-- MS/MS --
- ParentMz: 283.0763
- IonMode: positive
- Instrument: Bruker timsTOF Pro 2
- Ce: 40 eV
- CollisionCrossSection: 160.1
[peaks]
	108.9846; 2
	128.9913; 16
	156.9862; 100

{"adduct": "[M+H]+", "candidate_formulas": "C12H12ClFN4O (+2.3 ppm), C15H8F2N4 (-9.5 ppm), C9H12F2N2O6 (+9.5 ppm); 44 CHNOPSFCl formulas within 10 ppm", "formula": "C12H12ClFN4O", "precursor_ion": "C12H13ClFN4O+", "fragments": "156.9862 C7H3ClFO+; 128.9913 C6H3ClF+", "groups": "amide; benzene ring; aryl fluoride; aryl chloride", "smiles": "CC(C)c1nnc(NC(=O)c2c(F)cccc2Cl)[nH]1"}
